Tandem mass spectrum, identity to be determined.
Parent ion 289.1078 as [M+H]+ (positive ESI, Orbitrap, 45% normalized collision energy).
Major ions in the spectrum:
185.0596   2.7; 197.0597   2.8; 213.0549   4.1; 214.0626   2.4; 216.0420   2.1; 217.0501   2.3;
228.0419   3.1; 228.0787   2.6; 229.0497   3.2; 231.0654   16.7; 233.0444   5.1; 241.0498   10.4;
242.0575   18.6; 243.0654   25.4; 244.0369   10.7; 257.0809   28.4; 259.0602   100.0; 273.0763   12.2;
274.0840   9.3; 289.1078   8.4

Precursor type [M+H]+; M(neutral) = 289.1078 - 1.0073 = 288.1005 Da.
19 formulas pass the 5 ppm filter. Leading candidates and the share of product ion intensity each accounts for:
C8H18ClFN4O4 +1.6 ppm, 91%
C7H18FN4O5P +2.2 ppm, 98%
C16H16O5 +2.6 ppm, 96%
C14H18F2O2S +3.4 ppm, 98%
Fragment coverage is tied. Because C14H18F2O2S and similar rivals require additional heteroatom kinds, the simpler C16H16O5 is chosen (+2.6 ppm; RDBE 9).
Subformula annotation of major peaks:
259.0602 C14H11O5+, loss of C2H6
257.0809 C15H13O4+, loss of methanol (CH4O)
243.0654 C14H11O4+, loss of C2H6O
242.0575 C14H10O4+, loss of C2H7O
231.0654 C13H11O4+, loss of C3H6O
Suggested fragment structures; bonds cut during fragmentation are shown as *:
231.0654 *C=Cc1c(*)c(OC)c2oc(=O)ccc2c1OC
Solution: Racemosin (C16H16O5), SMILES COc1c2c(c(OC)c3oc(=O)ccc13)OC(C)(C)C=C2.
State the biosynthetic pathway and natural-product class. Shikimates and Phenylpropanoids / Coumarins / Pyranocoumarins
